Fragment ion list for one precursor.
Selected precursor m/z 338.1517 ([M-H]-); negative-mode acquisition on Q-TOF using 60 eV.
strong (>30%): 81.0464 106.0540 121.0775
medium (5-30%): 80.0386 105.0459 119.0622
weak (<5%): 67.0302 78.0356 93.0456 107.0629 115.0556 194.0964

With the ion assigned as [M-H]-, the free molecule has mass 338.1517 + 1.0073 = 339.1590.
Accurate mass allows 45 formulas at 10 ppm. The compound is C19H21N3O3 (+2.0 ppm, 11 rings plus double bonds).
So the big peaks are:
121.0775 C7H9N2-, loss of C12H11NO3
119.0622 C7H7N2-, loss of C12H13NO3
106.0540 C6H6N2-, loss of C13H14NO3
105.0459 C6H5N2-, loss of C13H15NO3
81.0464 C4H5N2-, loss of C15H15NO3
80.0386 C4H4N2-, loss of C15H16NO3
Substructure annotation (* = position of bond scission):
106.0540 *CC(*)c1cncn1C
105.0459 *CC(*)c1cncn1C
81.0464 *c1cncn1C
80.0386 *c1cncn1C
Assigned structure Cn1cncc1C1CN(C(=O)C2CCc3ccccc32)CC1C(=O)O; molecular formula C19H21N3O3.
